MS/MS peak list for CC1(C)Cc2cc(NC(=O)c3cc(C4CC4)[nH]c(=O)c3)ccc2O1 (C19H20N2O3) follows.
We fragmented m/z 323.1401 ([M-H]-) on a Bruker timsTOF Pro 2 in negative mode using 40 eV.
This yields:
106.066:16[C7H8N-] 132.045:12[C8H6NO-] 133.054:10[C8H7NO-] 134.025:17[C7H4NO2-] 134.061:100[C8H8NO-] 161.084:6[C10H11NO-] 188.072:84[C11H10NO2-] 267.079:3[C15H11N2O3-] 268.086:35[C15H12N2O3-] 280.134:2[C18H18NO2-] 323.140:57[C19H19N2O3-]
Ion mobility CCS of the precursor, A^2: 196.9
